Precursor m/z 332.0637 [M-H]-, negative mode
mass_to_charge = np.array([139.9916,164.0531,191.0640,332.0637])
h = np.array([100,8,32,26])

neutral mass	333.0718
candidate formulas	C10H20FNO6S2 (-1.9 ppm), C14H15N5OS2 (-2.5 ppm), C13H14ClF6N (-2.8 ppm), C9H18F2N3O4PS (-4.2 ppm), C10H17F2NO7S (+4.8 ppm); 41 CHNOPSFCl formulas within 5 ppm
formula	C14H15N5OS2
fragments	191.0640 C10H11N2S-; 164.0531 C9H10NS-; 139.9916 C4H2N3OS-
smiles	CC1CCc2c(sc(NC(=O)CSc3ncn[nH]3)c2C#N)C1
instrument	Orbitrap ID-X
collision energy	NCE 20%
